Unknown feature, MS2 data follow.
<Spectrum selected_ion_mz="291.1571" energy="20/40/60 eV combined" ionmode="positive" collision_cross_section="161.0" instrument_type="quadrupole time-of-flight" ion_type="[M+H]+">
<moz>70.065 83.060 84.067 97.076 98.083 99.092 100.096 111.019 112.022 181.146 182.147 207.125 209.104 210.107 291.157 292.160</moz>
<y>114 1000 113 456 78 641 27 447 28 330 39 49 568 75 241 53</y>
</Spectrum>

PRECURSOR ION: C13H19N6O2+
FORMULA: C13H18N6O2
SMILES: CN1CCN(C(=O)Nc2ccon2)CC1c1nccn1C
